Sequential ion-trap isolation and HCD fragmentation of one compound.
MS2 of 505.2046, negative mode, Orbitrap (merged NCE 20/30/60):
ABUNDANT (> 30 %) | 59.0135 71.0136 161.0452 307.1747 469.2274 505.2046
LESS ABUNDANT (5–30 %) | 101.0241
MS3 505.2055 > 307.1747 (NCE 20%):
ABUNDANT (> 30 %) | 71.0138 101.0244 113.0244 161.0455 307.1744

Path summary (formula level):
C20H38ClO12- -(C6H11ClO5)-> C14H27O7-
1. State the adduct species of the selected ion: [M+Cl]-
2. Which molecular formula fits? C20H38O12
3. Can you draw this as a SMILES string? CC(C)CCC(O)CCOC1OC(CO)C(O)C(O)C1OC1OC(CO)C(O)C(O)C1O
